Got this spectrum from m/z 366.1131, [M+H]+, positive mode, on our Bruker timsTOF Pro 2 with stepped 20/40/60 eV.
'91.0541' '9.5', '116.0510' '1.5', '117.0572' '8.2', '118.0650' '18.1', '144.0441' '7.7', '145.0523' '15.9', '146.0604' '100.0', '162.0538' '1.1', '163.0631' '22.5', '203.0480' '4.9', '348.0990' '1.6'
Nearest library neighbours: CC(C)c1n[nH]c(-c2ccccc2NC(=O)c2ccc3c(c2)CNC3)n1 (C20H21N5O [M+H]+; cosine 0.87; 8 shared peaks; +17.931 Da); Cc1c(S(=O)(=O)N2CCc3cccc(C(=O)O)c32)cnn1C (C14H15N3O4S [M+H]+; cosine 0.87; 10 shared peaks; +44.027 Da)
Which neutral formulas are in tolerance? C16H19N3O5S (+3.5 ppm), C14H21FNO7P (+5.1 ppm), C14H19N7OS2 (-9.4 ppm), C10H24ClN3O7S (+9.5 ppm); 105 CHNOPSFCl formulas within 10 ppm
So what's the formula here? C16H19N3O5S
Major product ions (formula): 163.0631 C9H9NO2+, 146.0604 C9H8NO+, 145.0523 C9H7NO+, 118.0650 C8H8N+, 91.0541 C7H7+
Which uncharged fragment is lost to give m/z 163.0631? C7H11N2O3S
What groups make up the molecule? carboxylic acid, methoxy, aniline nitrogen, sulfonamide, benzene ring, pyrazole
Report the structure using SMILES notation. COCn1nc(C)c(S(=O)(=O)N2CCc3cccc(C(=O)O)c32)c1C
